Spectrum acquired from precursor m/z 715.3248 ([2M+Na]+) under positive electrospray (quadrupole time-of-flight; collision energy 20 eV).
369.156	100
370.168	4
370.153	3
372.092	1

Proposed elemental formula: C22H22N2O2.
